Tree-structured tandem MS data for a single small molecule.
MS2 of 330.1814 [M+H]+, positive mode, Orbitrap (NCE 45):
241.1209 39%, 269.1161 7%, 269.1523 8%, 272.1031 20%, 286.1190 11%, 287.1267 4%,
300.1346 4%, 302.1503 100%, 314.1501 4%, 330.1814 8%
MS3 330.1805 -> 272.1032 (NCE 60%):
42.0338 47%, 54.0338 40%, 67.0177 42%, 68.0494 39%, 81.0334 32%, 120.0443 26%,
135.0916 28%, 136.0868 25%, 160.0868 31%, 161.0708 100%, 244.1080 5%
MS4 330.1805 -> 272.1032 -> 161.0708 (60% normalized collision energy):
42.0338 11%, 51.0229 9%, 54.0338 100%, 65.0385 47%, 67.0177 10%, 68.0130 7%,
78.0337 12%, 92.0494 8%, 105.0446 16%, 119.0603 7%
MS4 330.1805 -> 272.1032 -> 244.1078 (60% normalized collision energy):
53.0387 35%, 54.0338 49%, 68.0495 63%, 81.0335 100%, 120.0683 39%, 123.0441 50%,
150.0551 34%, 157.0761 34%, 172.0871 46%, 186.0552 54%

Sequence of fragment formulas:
C18H24N3O3+ -(C4H10)-> C14H14N3O3+ -(CO)-> C13H14N3O2+
formula: C18H23N3O3
smiles: COc1cc(Nc2cc(C3CCC3)nc(C)n2)cc(OC)c1OC
